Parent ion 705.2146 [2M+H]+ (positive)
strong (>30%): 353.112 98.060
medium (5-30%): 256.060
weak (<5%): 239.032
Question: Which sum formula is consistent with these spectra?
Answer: C17H15F3N2O3
Question: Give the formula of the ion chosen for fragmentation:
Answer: C34H31F6N4O6+
Question: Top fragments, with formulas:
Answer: 98.060 C5H8NO+
Question: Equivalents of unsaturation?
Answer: 10
Question: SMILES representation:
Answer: CN1CC(NC(=O)c2ccc(-c3cccc(C(F)(F)F)c3)o2)CC1=O
Question: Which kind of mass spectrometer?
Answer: Bruker timsTOF Pro 2
Question: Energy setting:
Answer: 20/40/60 eV combined
Question: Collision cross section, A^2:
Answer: 244.0
